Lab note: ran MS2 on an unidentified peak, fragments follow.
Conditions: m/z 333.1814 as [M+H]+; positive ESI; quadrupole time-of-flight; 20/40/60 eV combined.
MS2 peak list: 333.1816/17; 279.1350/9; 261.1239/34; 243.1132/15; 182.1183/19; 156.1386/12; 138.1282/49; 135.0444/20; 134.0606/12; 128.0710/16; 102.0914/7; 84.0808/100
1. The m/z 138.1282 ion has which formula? C9H16N+
2. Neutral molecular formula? C18H24N2O4
3. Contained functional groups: carboxylic acid; urea; benzene ring; piperidine
4. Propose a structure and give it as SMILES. O=C(O)c1cccc(CNC(=O)N2CCC(OC3CCC3)CC2)c1
